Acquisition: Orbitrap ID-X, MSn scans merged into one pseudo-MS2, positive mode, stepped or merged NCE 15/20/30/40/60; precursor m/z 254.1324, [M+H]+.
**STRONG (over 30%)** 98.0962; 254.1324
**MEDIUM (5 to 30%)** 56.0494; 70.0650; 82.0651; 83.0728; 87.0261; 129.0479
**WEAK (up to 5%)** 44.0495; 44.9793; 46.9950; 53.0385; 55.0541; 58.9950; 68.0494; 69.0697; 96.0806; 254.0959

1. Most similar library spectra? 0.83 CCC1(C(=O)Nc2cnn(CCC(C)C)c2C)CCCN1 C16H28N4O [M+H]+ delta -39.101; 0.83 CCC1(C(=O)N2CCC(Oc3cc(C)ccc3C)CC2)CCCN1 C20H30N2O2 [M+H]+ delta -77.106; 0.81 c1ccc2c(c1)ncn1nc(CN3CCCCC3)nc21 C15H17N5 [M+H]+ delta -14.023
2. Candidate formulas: C12H19N3OS (+0.9 ppm), C11H21ClFNO2 (+2.5 ppm), C10H21FNO3P (+3.2 ppm), C9H20FN3O2S (-3.6 ppm); 5 CHNOPSFCl formulas within 5 ppm
3. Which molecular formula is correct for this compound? C12H19N3OS
4. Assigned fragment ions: 129.0479 C5H9N2S+; 98.0962 C6H12N+; 82.0651 C5H8N+
5. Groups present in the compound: amide, secondary amine, pyrrolidine, thiazole
6. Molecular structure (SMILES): CCC1(C(=O)Nc2nc(C)c(C)s2)CCCN1
